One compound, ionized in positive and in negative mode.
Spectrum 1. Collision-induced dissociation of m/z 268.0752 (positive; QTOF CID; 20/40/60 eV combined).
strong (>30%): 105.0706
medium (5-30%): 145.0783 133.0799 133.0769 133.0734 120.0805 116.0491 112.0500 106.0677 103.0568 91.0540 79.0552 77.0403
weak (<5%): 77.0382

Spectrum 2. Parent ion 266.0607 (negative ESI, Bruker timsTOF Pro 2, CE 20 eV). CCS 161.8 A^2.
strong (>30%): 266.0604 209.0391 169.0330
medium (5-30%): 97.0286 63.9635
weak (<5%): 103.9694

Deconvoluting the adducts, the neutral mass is 267.0679 from 268.0752 as [M+H]+, 267.0680 from 266.0607 as [M-H]-.
1. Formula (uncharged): C11H13N3O3S
2. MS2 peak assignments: from the [M+H]+ precursor, 105.0706 C8H9+, 91.0540 C7H7+, 79.0552 C6H7+, 77.0382 C6H5+
3. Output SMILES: Cc1cccc(CS(=O)(=O)Nc2noc(C)n2)c1
